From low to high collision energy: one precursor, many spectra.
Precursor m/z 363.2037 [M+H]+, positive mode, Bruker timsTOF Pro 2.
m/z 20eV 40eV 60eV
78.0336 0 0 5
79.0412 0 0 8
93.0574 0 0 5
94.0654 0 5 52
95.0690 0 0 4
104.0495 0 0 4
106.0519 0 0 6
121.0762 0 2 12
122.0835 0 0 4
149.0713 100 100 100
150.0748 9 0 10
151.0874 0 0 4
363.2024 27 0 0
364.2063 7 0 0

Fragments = 149.0713 C8H9N2O+; 121.0762 C7H9N2+; 94.0654 C6H8N+
Formula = C18H26N4O4
Smiles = CC(=O)N(CC(=O)O)C1CCCN(C(=O)c2ccc(N(C)C)nc2)CC1
